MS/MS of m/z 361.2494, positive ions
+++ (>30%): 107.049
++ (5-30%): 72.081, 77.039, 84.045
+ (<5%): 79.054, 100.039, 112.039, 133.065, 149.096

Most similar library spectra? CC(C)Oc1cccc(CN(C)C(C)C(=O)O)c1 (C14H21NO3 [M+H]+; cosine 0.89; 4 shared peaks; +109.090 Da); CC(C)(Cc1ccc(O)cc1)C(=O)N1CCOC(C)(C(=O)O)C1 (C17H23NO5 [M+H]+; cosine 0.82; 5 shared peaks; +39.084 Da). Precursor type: [M+H]+. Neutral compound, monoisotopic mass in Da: 360.2413. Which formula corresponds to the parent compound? C21H32N2O3. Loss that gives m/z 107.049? C14H26N2O2. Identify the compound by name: 5-oxo-1-(propan-2-yl)-N-{4-[4-(propan-2-yloxy)phenyl]butan-2-yl}pyrrolidine-3-carboxamide. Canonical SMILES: CC(CCc1ccc(OC(C)C)cc1)NC(=O)C1CC(=O)N(C(C)C)C1. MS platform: Bruker timsTOF Pro 2. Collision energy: 60 eV. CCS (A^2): 184.5.
